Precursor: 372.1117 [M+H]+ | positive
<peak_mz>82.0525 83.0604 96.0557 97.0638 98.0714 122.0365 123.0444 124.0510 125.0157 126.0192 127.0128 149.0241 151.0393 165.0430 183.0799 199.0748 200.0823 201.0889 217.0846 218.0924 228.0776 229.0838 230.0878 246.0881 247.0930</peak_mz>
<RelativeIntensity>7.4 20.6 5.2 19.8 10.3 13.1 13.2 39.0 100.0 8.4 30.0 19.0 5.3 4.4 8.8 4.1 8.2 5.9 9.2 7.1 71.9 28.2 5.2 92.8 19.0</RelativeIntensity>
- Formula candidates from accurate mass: C19H18ClN3O3 (+2.0 ppm), C12H12F3N9O2 (-5.9 ppm), C15H22N3O4PS (-6.6 ppm), C14H20F3NO5S (+8.1 ppm); 113 CHNOPSFCl formulas within 10 ppm
- Which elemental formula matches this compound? C19H18ClN3O3
- Parent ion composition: C19H19ClN3O3+
- What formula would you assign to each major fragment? 246.0881 C12H12N3O3+; 228.0776 C12H10N3O2+; 125.0157 C7H6Cl+
- Which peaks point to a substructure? 125.0157 = chlorobenzyl
- Which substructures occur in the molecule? amide, methoxy, benzene ring, pyrazole, aryl chloride
- Which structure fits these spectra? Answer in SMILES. COc1cc(C(=O)Nc2ccn(C)n2)ccc1OCc1ccccc1Cl
- Which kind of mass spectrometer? Bruker timsTOF Pro 2
- Energy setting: 40 eV
- CCS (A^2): 194.8
